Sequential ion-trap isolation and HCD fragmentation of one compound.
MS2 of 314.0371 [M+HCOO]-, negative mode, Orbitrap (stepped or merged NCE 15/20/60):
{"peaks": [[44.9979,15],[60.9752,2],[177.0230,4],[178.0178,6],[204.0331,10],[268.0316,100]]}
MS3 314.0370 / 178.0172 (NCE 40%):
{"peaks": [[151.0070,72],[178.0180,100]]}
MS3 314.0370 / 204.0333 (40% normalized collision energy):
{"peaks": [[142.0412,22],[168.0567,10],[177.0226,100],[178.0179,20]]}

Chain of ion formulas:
C12H13ClN3O3S-, minus C4H8O3S gives C8H5ClN3-
C12H13ClN3O3S-, minus C2H6O3S gives C10H7ClN3-
formula	C11H12ClN3OS
smiles	C[S+]([O-])CCNc1ccc2cc(Cl)cnc2n1
